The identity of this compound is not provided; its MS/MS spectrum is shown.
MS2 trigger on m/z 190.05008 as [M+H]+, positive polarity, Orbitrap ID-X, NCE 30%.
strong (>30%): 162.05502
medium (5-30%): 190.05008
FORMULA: C10H7NO3
SMILES: O=C(O)c1cc(=O)c2ccccc2[nH]1
NAME: kynurenic acid
MAIN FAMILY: Hominidae
